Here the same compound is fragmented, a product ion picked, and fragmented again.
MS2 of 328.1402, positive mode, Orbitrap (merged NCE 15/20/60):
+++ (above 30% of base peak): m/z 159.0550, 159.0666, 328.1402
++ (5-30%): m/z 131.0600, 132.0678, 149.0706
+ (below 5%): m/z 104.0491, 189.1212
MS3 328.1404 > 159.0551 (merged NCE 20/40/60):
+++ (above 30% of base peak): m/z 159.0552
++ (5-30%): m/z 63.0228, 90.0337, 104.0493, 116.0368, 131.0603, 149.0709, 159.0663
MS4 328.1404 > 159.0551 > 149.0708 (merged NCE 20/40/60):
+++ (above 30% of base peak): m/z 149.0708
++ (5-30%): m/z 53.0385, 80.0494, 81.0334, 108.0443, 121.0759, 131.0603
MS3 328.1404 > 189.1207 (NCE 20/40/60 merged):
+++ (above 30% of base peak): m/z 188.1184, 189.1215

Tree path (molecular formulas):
C16H18N5O3+ -(C7H11N3O2)-> C9H7N2O+
Adduct	[M+H]+
Formula	C16H17N5O3
Smiles	CN1C(=O)NC2(CCN(C(=O)c3ccc4c(c3)ncn4C)C2)C1=O
